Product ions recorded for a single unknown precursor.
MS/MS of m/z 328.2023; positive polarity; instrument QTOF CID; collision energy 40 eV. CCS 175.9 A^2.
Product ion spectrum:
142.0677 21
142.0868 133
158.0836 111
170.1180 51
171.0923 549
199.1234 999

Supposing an [M+H]+ ion, M works out to 328.2023 - 1.0073 = 327.1950 Da.
27 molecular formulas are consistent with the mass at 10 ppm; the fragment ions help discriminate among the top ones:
C10H27FN7O2P +0.7 ppm, 93%
C19H25N3O2 +1.1 ppm, 99%
C9H23F2N9O2 +2.3 ppm, 94%
The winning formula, C19H25N3O2, shows a +1.1 ppm deviation and RDBE 9.
Breaking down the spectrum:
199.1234 C13H15N2+, loss of C6H11NO2
171.0923 C11H11N2+, loss of C8H15NO2
170.1180 C9H16NO2+, loss of C10H10N2
158.0836 C10H10N2+, loss of C9H16NO2
142.0868 C7H12NO2+, loss of C12H14N2
Candidate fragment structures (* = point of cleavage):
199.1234 *CCCNc1cc(C)c2ccccc2n1
171.0923 *CNc1cc(C)c2ccccc2n1
170.1180 *CCCN1CCC(C(=O)O)CC1
158.0836 *Nc1cc(C)c2ccccc2n1
The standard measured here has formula C19H25N3O2 and structure c1(C)cc(NCCCN2CCC(C(=O)O)CC2)nc2ccccc12.
